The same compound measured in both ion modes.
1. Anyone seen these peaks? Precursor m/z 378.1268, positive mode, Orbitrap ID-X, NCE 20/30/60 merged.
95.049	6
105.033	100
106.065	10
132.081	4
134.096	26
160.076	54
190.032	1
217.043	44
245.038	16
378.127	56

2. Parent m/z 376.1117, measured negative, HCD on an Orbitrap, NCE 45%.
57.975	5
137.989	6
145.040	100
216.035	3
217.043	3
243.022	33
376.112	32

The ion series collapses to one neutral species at 377.1195 from 378.1268 as [M+H]+, 377.1190 from 376.1117 as [M-H]-.
Formula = C21H19N3O2S
Fragments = from the [M-H]- precursor, 243.022 C12H7N2O2S-, 217.043 C11H9N2OS-, 216.035 C11H8N2OS-, 137.989 C5H2N2OS-
Smiles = O=C(Nc1nc(CC(=O)N2CCCc3ccccc32)cs1)c1ccccc1
